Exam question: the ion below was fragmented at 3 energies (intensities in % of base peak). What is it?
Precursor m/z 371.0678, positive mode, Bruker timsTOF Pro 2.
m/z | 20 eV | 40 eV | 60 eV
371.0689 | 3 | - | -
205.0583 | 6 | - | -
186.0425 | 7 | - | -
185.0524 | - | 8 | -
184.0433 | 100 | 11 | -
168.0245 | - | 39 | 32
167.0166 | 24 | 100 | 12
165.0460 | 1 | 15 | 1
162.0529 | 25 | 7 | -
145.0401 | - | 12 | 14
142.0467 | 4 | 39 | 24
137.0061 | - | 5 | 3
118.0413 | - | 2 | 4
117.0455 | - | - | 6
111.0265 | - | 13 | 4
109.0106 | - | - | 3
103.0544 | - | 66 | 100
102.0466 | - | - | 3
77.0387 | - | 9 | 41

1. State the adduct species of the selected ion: [M+H]+
2. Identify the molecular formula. C16H13F3N2O3S
3. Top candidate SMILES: O=C(Nc1ccccc1C(F)(F)F)NC1CS(=O)(=O)c2ccccc21
4. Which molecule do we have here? 3-(1,1-dioxo-2,3-dihydro-1lambda6-benzothiophen-3-yl)-1-[2-(trifluoromethyl)phenyl]urea
